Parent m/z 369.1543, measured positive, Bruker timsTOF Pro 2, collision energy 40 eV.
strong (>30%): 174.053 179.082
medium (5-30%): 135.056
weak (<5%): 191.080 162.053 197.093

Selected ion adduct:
[M+H]+
Neutral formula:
C17H19F3N4O2
Best-matching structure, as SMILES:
CC1Cc2c(C(=O)NCCc3ccc(C(F)(F)F)cn3)n[nH]c2C(C)O1
